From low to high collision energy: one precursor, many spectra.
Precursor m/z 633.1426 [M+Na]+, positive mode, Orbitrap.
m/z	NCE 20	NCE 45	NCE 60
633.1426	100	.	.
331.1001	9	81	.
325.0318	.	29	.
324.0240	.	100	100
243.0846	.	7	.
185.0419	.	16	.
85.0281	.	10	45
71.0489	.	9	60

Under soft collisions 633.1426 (C27H30NaO16+) leads; under hard collisions 324.0240 (C15H9NaO7+) leads.
Question: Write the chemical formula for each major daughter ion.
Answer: 331.1001 C12H20NaO9+; 325.0318 C15H10NaO7+; 324.0240 C15H9NaO7+; 185.0419 C6H10NaO5+; 85.0281 C4H5O2+; 71.0489 C4H7O+
Question: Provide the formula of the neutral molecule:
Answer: C27H30O16
Question: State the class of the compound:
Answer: Flavonoids / Flavonoid glycosides
Question: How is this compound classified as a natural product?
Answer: Shikimates and Phenylpropanoids / Flavonoids
Question: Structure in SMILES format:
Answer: CC1OC(OCC2OC(Oc3c(-c4ccc(O)c(O)c4)oc4cc(O)cc(O)c4c3=O)C(O)C(O)C2O)C(O)C(O)C1O
Question: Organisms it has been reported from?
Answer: Hypericum perforatum, Styphnolobium japonicum, Vitis vinifera, Ginkgo biloba, among others
